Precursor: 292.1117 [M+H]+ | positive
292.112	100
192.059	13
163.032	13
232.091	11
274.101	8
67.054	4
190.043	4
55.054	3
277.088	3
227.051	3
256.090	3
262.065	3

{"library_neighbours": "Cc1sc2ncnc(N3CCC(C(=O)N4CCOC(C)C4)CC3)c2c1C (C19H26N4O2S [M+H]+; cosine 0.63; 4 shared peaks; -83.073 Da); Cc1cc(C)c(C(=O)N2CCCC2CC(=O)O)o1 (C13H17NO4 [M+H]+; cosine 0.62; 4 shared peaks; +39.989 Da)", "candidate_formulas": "C14H17N3O2S (+0.9 ppm), C9H20F3N3S2 (-2.2 ppm), C11H18FN3O3S (-3.0 ppm), C11H21ClF3NS (+3.1 ppm); 18 CHNOPSFCl formulas within 5 ppm", "formula": "C14H17N3O2S", "neutral_losses": "H2O (water) to 274.101", "smiles": "CCc1cc2c(N3CC(C)C(C(=O)O)C3)ncnc2s1", "instrument": "Orbitrap ID-X", "collision_energy": "merged NCE 20/45/60"}
